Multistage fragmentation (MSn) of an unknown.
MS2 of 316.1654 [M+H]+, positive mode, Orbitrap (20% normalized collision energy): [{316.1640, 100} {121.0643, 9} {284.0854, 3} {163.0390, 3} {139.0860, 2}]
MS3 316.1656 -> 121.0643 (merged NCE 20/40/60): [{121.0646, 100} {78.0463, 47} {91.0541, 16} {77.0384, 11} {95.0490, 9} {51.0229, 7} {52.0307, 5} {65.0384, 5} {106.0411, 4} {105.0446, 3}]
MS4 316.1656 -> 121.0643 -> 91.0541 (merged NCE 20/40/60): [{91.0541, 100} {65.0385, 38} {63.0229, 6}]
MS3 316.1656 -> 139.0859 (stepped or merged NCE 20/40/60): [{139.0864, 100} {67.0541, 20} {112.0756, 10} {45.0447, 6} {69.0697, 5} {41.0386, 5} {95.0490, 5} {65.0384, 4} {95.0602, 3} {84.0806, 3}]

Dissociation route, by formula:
C17H22N3O3+ -(C9H13N3O2)-> C8H9O+ -(CH2O)-> C7H7+
C17H22N3O3+ -(C10H11NO2)-> C7H11N2O+
FORMULA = C17H21N3O3
SMILES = COc1ccc(CNC(=O)Cn2cnc(C(C)C)cc2=O)cc1
